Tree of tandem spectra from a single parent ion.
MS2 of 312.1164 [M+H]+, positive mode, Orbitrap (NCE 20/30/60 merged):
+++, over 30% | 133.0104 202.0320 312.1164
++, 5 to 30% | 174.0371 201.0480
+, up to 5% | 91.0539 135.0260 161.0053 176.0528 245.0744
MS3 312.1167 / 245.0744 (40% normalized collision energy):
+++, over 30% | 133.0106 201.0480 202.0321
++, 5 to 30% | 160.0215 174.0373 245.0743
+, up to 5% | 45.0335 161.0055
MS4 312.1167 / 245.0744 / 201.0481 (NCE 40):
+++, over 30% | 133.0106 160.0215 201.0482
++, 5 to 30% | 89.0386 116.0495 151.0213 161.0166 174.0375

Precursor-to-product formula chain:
C17H18N3OS+, minus C4H5N gives C13H13N2OS+, minus C2H4O gives C11H9N2S+
1. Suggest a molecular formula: C17H17N3OS
2. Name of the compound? 2-methyl-4-phenyl-N-[2-(1H-pyrrol-1-yl)ethyl]-1,3-thiazole-5-carboxamide
3. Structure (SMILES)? Cc1nc(-c2ccccc2)c(C(=O)NCCn2cccc2)s1
